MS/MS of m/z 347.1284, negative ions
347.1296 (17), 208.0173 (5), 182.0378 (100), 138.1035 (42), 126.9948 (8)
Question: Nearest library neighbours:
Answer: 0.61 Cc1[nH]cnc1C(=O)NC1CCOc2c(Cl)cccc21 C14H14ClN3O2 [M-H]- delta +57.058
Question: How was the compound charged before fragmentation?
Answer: [M-H]-
Question: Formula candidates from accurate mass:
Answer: C17H21ClN4O2 (+1.1 ppm), C13H26ClFO7 (+1.6 ppm), C15H25FN2O2S2 (+4.4 ppm); 81 CHNOPSFCl formulas within 10 ppm
Question: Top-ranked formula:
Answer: C17H21ClN4O2
Question: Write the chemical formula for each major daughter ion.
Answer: 208.0173 C10H7ClNO2-, 182.0378 C9H9ClNO-, 138.1035 C7H12N3-, 126.9948 C6H4ClO-
Question: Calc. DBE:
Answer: 9
Question: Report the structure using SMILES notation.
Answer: CCCc1cc(NC(=O)NC2CCOc3c(Cl)cccc32)n(C)n1
Question: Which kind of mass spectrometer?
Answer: Bruker timsTOF Pro 2
Question: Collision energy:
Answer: 20 eV
Question: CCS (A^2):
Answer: 193.8
